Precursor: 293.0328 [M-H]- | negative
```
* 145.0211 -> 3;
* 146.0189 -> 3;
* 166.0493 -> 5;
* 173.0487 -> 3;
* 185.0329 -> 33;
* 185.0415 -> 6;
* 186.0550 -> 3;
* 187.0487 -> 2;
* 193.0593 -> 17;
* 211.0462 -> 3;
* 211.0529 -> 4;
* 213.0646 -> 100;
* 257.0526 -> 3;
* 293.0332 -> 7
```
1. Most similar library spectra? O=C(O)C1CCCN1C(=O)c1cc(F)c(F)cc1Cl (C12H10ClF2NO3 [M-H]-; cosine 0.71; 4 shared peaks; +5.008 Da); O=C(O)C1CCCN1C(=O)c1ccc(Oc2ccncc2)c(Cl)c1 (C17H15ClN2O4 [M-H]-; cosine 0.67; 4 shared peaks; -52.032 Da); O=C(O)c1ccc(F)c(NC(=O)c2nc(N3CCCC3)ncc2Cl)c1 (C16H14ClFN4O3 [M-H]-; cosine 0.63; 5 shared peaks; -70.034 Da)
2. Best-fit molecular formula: C11H10ClF3N2O2
3. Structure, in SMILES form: O=C(O)C1CCCN1c1ncc(C(F)(F)F)cc1Cl
4. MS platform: Bruker timsTOF Pro 2
5. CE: 20 eV
6. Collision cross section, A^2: 227.9
